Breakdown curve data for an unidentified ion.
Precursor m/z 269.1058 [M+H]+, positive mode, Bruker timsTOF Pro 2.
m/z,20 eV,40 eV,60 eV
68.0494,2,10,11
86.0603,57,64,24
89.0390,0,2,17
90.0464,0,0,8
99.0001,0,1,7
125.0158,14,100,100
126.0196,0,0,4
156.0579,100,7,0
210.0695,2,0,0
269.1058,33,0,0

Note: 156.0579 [C8H11ClN+] is the top peak at low CE, replaced by 125.0158 [C7H6Cl+] once the energy is high.
{"fragments": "156.0579 C8H11ClN+, 125.0158 C7H6Cl+, 89.0390 C7H5+, 86.0603 C4H8NO+, 68.0494 C4H6N+", "formula": "C13H17ClN2O2", "name": "N-[(2-chlorophenyl)methyl]-4-hydroxy-N-methylpyrrolidine-2-carboxamide", "smiles": "Clc1ccccc1CN(C)C(=O)C1CC(O)CN1"}
